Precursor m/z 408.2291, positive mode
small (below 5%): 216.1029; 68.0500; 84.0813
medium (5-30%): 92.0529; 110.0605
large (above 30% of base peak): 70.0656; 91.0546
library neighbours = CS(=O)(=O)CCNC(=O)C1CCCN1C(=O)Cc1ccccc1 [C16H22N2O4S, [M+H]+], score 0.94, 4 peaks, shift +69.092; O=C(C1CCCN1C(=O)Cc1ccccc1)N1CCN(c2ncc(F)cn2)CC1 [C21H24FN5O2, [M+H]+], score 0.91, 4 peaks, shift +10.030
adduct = [M+H]+
formula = C24H29N3O3
precursor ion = C24H30N3O3+
diagnostic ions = 91.0546 = benzyl/tropylium, 70.0656 = pyrrolinium (proline/pyrrolidine immonium)
name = 1-(2-{4-[(3-methylpyridin-2-yl)oxy]piperidine-1-carbonyl}pyrrolidin-1-yl)-2-phenylethan-1-one
smiles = Cc1cccnc1OC1CCN(C(=O)C2CCCN2C(=O)Cc2ccccc2)CC1
instrument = Bruker timsTOF Pro 2
collision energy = 60 eV
ccs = 191.9
